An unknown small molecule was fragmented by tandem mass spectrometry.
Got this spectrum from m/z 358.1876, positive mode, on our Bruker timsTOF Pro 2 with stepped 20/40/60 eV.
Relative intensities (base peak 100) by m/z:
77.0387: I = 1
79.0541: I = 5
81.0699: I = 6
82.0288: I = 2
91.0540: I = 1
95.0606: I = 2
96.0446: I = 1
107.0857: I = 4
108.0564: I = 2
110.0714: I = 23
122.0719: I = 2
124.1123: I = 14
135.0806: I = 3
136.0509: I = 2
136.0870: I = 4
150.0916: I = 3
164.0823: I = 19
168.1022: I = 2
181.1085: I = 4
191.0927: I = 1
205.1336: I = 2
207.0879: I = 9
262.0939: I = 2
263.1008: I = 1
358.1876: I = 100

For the [M+H]+ case the neutral comes to 358.1876 - 1.0073 = 357.1803 Da.
Even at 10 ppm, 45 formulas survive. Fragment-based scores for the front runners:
C18H23N5O3 +0.7 ppm, 100%
C13H24ClN9O +3.1 ppm, 100%
C17H28ClN3O3 -4.5 ppm, 100%
Tie-break: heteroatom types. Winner C18H23N5O3 (+0.7 ppm, RDBE 10); runner-up C13H24ClN9O needs more element kinds.
Candidate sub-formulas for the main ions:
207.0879 C9H11N4O2+, loss of C9H13NO
181.1085 C8H13N4O+, loss of C10H11NO2
164.0823 C8H10N3O+, loss of C10H14N2O2
124.1123 C8H14N+, loss of C10H10N4O3
110.0714 C5H8N3+, loss of C13H16N2O3
81.0699 C6H9+, loss of C12H15N5O3
79.0541 C6H7+, loss of C12H17N5O3
Hence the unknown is Cn1cc(N2CCC(N3C(=O)C4CC5CCCCC5N4C3=O)C2=O)cn1, corresponding to C18H23N5O3.
Heads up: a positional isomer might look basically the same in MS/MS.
